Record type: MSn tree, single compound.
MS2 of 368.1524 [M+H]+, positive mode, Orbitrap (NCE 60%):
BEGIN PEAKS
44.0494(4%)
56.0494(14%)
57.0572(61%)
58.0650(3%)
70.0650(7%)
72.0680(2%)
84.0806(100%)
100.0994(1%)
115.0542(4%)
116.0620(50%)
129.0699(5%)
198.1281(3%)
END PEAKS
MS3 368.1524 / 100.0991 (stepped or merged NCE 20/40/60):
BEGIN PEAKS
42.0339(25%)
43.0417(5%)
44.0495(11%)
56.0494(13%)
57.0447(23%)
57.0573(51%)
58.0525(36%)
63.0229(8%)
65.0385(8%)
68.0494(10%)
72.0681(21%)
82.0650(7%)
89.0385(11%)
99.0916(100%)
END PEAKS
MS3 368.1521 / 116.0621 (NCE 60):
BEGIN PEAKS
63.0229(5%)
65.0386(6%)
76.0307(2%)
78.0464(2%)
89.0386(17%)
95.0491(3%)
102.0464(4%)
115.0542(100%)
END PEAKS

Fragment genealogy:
C21H23ClN3O+, minus C16H11ClNO gives C5H12N2+
C21H23ClN3O+, minus C12H15ClN3O gives C9H8+
- What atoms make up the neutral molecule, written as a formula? C21H22ClN3O
- Structure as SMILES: C1(Oc2ccc(C#N)cc2Cl)c2ccccc2CC1N1CCCC(N)C1
